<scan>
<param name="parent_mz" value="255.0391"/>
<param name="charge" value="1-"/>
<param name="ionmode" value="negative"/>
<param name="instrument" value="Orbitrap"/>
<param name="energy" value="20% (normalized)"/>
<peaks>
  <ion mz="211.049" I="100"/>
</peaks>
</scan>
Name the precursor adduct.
[M-H]-
Identify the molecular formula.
C11H7F3N2O2
Name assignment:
1-phenyl-5-(trifluoromethyl)-1H-pyrazole-4-carboxylic acid
Inferred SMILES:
O=C(O)c1cnn(-c2ccccc2)c1C(F)(F)F
